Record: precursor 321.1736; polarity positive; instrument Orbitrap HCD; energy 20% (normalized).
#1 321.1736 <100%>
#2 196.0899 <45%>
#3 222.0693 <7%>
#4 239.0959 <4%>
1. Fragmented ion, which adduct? [M+H]+
2. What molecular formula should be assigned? C16H24N4OS
3. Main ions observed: 239.0959 C10H15N4OS+; 222.0693 C10H12N3OS+; 196.0899 C9H14N3S+
4. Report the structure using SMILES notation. C1CCCCC1NC(=O)N1CC2CN(c3nccs3)CC2C1
